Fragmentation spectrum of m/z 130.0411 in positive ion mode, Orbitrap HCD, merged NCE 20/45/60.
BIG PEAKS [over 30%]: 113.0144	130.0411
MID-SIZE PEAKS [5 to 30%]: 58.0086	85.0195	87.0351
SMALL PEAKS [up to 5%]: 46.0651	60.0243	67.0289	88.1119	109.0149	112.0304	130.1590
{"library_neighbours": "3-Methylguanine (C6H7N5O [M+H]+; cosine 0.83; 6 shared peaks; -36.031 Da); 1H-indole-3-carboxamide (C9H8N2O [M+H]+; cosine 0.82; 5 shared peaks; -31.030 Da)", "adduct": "[M+H]+", "formula": "C4H4FN3O", "neutral_losses": "H3N (ammonia) to 113.0144; H2O (water) to 112.0304", "rdbe": "4", "class": "Diazines / Pyrimidines and pyrimidine derivatives", "smiles": "Nc1[nH]c(=O)ncc1F", "name": "5-Fluorocytosine"}
